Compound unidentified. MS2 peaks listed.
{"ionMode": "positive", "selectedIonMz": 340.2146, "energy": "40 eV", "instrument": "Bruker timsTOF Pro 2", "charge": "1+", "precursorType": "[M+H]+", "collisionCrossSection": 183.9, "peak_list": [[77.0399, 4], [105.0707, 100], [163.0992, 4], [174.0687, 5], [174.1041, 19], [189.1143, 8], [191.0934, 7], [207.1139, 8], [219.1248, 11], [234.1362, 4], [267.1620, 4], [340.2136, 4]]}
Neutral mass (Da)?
339.2059
Assign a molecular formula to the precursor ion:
C19H26N5O+
Major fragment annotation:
219.1248 C11H15N4O+; 174.1041 C10H12N3+; 105.0707 C8H9+
Ion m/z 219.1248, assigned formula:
C11H15N4O+
Product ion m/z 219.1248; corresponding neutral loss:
C8H11N
Signature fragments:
77.0399 = phenyl
Q: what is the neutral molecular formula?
C19H25N5O
Index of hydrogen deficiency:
10
Functional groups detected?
amide; secondary amine; aniline nitrogen; benzene ring; pyrrolidine; pyrimidine
Tentative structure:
Cc1cccc(CNC2CCN(c3nc(C(N)=O)nc(C)c3C)C2)c1
